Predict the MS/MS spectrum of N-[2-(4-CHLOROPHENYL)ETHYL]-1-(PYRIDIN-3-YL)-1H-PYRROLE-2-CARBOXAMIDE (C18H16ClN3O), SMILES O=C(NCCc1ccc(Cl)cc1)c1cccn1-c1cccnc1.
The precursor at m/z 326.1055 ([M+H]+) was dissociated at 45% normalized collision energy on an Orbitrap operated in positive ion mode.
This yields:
m/z | RA %
----- | -----
103.0539 | 5
139.0307 | 22
145.0758 | 28
171.0553 | 100
326.1068 | 2
